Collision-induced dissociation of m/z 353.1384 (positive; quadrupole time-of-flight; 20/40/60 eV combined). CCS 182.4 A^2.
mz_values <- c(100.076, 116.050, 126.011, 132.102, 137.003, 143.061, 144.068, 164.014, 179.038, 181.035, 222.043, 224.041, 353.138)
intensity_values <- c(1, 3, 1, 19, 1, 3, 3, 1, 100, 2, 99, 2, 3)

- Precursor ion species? [M+H]+
- State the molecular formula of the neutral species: C16H21ClN4O3
- Annotated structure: COCC1CN(C(=O)NCc2nc3cccc(Cl)c3n2C)CCO1
